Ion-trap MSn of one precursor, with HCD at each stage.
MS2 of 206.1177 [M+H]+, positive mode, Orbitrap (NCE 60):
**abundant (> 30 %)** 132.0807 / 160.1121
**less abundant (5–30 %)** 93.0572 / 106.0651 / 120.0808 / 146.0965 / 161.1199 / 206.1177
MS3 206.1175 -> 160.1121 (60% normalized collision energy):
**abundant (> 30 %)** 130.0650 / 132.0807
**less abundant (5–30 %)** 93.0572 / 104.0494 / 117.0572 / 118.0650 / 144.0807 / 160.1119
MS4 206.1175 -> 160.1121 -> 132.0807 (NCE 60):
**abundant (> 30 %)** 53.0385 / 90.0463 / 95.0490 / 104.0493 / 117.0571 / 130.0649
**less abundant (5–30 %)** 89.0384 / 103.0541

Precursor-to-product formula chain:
C12H16NO2+ -(CH2O2)-> C11H14N+ -(C2H4)-> C9H10N+
1. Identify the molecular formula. C12H15NO2
2. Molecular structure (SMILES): O=C(O)C1(c2cccnc2)CCCCC1
